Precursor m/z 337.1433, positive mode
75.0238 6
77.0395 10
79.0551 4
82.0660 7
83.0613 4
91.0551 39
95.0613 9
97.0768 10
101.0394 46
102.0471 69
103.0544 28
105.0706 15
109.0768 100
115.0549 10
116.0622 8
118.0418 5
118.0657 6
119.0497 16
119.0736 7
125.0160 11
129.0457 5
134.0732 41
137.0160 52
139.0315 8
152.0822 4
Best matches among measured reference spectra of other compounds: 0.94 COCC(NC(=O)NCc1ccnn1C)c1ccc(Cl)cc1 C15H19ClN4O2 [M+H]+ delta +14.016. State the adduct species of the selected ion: [M+H]+. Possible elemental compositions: C16H21ClN4O2 (+2.1 ppm), C14H22F6S (+4.1 ppm), C13H24F4O3S (-6.6 ppm), C13H21FN2O7 (+8.2 ppm); 63 CHNOPSFCl formulas within 10 ppm. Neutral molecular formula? C16H21ClN4O2. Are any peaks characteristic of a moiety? 125.0160 = chlorobenzyl; 91.0551 = benzyl/tropylium; 77.0395 = phenyl. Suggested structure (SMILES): COCC(NC(=O)NCCc1ccnn1C)c1ccc(Cl)cc1. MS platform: Bruker timsTOF Pro 2. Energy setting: 60 eV. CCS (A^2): 174.0.
